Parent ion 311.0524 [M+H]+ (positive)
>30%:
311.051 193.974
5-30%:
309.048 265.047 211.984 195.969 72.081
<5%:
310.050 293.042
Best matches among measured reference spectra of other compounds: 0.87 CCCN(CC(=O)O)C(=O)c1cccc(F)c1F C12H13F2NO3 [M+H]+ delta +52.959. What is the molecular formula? C13H14N2O3S2. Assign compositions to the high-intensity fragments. 293.042 C13H13N2O2S2+; 265.047 C12H13N2OS2+; 193.974 C8H4NOS2+; 72.081 C4H10N+. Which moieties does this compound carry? carboxylic acid, amide, thiophene, thiazole. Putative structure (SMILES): CCCN(CC(=O)O)C(=O)c1csc(-c2cccs2)n1. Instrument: Bruker timsTOF Pro 2. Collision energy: 20 eV. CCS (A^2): 168.4.
